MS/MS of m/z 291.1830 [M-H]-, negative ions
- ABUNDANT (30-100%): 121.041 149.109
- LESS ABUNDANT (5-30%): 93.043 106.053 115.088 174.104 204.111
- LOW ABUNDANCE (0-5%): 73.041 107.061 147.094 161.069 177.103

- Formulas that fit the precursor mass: C8H24N10S (-1.1 ppm), C15H24N4O2 (+1.2 ppm), C12H25FN4O3 (-2.7 ppm), C15H32OS2 (+2.8 ppm), C14H29ClN2O2 (-5.1 ppm); 10 CHNOPSFCl formulas within 10 ppm
- Which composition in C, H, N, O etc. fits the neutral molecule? C15H24N4O2
- Determine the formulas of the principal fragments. 174.104 C10H12N3-, 149.109 C9H13N2-, 147.094 C9H11N2-, 121.041 C6H5N2O-, 115.088 C5H11N2O-, 107.061 C6H7N2-, 106.053 C6H6N2-, 73.041 C2H5N2O-
- Unsaturation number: 6
- Substructures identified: amide, pyrazole
- What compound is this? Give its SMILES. CC(C)N(CC(N)=O)C(=O)c1c[nH]nc1C1CCCCC1
- Name: 2-[1-(3-cyclohexyl-1H-pyrazol-4-yl)-N-(propan-2-yl)formamido]acetamide
- Instrument: Bruker timsTOF Pro 2
- CE: 60 eV
- CCS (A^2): 174.1
